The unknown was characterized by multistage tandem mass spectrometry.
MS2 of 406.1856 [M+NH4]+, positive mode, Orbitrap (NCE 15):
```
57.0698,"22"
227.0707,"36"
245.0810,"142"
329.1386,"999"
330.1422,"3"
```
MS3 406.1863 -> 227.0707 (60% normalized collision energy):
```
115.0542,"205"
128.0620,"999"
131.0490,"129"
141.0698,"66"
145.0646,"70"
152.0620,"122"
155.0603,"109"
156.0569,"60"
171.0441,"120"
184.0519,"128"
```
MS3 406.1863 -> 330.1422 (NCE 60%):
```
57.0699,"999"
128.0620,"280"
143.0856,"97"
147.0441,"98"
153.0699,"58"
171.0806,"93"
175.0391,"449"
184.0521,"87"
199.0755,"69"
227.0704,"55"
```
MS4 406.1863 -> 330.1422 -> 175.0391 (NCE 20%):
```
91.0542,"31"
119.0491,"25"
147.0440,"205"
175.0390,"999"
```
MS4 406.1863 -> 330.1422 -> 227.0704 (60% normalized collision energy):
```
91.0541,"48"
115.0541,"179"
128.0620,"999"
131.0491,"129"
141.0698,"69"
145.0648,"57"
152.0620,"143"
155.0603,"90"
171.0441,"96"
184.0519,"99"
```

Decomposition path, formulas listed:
C21H28NO7+ -(C7H17NO4)-> C14H11O3+
Question: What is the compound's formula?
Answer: C21H24O7
Question: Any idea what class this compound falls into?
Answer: Coumarins and derivatives / Pyranocoumarins
Question: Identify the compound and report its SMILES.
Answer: CCC(C)C(=O)OC1C(OC(C)=O)c2c(ccc3ccc(=O)oc23)OC1(C)C
Question: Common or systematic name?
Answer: Visnadine
